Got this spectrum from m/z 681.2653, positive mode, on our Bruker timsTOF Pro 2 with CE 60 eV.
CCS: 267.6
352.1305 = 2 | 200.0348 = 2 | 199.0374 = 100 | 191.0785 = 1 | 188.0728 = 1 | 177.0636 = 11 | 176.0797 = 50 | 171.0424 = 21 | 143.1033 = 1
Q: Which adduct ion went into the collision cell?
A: [2M+Na]+
Q: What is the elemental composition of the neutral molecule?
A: C17H19N3O4
Q: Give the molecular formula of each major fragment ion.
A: 199.0374 C10H8NaO3+, 176.0797 C7H11N3NaO+, 171.0424 C9H8NaO2+
Q: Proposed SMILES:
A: CCCc1cc(C(=O)NC(C(=O)O)c2ccc3c(c2)CCO3)[nH]n1
